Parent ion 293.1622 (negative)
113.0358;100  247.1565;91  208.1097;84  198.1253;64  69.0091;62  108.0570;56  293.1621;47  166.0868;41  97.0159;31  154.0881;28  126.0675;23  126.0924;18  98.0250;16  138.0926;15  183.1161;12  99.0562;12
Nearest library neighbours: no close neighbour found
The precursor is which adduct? [M-H]-
Possible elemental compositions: C14H22N4O3 (+1.0 ppm), C12H24F2N4S (+1.7 ppm), C14H25ClF2N2 (+6.9 ppm); 13 CHNOPSFCl formulas within 10 ppm
Deduce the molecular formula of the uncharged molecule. C14H22N4O3
The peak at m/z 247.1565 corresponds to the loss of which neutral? CH2O2
Which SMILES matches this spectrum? CC(C)CN1CC(C(=O)NCC(C)c2ncon2)CC1=O
Which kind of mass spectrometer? Bruker timsTOF Pro 2
Which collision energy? 40 eV
Collision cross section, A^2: 177.6
